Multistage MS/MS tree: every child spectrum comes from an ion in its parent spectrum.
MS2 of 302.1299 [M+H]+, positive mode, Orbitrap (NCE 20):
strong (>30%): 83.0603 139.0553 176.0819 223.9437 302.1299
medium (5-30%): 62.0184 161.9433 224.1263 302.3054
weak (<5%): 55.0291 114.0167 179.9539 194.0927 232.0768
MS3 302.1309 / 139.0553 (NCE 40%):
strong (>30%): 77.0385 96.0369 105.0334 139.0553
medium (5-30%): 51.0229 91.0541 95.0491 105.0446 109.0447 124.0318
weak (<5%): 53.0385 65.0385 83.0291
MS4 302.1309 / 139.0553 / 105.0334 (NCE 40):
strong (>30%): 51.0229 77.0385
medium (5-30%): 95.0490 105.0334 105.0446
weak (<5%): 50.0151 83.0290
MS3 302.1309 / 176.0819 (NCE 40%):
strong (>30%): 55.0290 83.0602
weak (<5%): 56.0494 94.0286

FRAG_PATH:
C16H17FN3O2+, minus C8H9N3O gives C8H8FO+, minus CH3F gives C7H5O+
C16H17FN3O2+, minus C7H7FO gives C9H10N3O+
1. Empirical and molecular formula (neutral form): C16H16FN3O2
2. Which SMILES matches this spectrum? CCc1noc(-c2cccn2Cc2ccc(OC)c(F)c2)n1
3. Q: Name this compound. 3-ETHYL-5-{1-[(3-FLUORO-4-METHOXYPHENYL)METHYL]-1H-PYRROL-2-YL}-1,2,4-OXADIAZOLE
